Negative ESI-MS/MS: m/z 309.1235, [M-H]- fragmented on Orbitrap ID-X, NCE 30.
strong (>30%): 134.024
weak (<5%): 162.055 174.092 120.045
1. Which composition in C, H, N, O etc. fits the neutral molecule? C18H18N2O3
2. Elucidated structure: c1(C)cc(C)cc(NC(=O)CCn2c(=O)oc3ccccc32)c1
